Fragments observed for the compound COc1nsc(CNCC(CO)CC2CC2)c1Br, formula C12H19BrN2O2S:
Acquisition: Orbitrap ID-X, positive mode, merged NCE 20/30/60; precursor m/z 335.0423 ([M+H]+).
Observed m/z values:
peak_mz	55.0542	58.9949	67.0541	69.0698	69.9870	84.0027	95.0854	111.9850	127.0085	128.1069	148.9055	193.9270	205.9270	222.9537	234.9536	335.0424
norm. int.	6	4	7	5	21	15	16	7	7	9	11	4	100	5	15	25
annotation	C4H7+	-	C5H7+	C5H9+	-	-	C7H11+	C4H2NOS+	C5H5NOS+	C7H14NO+	-	C4H5BrNOS+	C5H5BrNOS+	C5H8BrN2OS+	C6H8BrN2OS+	C12H20BrN2O2S+
